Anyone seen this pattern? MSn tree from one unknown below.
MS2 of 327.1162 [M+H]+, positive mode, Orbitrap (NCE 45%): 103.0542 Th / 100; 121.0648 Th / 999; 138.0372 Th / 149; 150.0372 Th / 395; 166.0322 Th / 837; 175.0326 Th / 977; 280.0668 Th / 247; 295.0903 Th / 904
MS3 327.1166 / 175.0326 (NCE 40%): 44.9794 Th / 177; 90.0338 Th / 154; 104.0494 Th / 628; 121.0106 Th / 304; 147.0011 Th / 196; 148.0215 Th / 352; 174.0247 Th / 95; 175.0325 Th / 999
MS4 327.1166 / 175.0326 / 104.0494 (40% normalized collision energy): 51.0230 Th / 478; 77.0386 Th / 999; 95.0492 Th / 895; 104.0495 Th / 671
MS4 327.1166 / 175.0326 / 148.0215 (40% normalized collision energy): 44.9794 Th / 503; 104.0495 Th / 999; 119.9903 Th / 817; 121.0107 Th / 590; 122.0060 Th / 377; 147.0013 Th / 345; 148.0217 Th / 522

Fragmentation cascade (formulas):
C18H19N2O2S+, minus C9H12O2 gives C9H7N2S+, minus CHN gives C8H6NS+
Q: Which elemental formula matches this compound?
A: C18H18N2O2S
Q: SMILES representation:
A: s1c2c(c3c(Oc4ccc(CCOC)cc4)ncnc13)CCC2
